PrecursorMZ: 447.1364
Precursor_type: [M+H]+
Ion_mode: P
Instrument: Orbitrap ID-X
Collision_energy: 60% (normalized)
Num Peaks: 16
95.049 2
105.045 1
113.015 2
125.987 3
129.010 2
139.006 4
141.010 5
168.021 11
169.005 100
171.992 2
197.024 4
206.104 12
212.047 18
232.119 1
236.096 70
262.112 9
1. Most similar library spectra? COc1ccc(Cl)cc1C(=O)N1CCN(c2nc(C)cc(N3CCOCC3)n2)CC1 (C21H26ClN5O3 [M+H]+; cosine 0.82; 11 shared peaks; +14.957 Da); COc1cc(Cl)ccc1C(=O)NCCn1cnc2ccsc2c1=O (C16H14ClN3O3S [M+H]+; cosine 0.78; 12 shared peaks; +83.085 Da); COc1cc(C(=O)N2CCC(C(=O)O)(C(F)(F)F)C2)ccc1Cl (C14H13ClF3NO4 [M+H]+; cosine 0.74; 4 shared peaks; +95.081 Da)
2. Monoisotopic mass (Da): 446.1292
3. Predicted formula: C20H23ClN6O2S
4. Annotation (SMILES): n1cc2c(N3CCCC3)nc(SC)nc2n1CCNC(=O)c1cc(Cl)ccc1OC
